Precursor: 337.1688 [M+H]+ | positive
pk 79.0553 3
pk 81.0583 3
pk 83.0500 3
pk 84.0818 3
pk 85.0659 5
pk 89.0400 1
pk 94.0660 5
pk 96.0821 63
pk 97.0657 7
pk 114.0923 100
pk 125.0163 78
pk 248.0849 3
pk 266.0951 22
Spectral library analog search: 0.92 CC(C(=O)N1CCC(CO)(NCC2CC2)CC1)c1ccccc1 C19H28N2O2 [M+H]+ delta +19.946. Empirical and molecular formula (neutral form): C18H25ClN2O2. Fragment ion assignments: 125.0163 C7H6Cl+; 114.0923 C6H12NO+; 96.0821 C6H10N+. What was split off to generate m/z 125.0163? C11H20N2O2. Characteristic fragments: 125.0163 = chlorobenzyl, 84.0818 = tetrahydropyridinium (piperidine type). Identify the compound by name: 2-(4-chlorophenyl)-1-{4-[(cyclopropylmethyl)amino]-4-(hydroxymethyl)piperidin-1-yl}ethan-1-one. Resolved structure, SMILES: Clc1ccc(CC(=O)N2CCC(CO)(NCC3CC3)CC2)cc1. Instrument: Bruker timsTOF Pro 2. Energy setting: 40 eV. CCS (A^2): 173.7.
